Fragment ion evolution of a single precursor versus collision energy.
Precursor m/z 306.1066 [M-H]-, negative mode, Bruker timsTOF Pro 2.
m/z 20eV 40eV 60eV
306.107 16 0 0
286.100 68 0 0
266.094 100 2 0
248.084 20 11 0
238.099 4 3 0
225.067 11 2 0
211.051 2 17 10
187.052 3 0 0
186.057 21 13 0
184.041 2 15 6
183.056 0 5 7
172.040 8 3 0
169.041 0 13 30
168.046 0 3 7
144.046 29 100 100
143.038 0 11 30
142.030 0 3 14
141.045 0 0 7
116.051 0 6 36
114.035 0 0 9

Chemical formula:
C15H15F2N3O2
Candidate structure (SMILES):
O=C(c1cccc2ccc(O)nc12)N1CCNCC1C(F)F
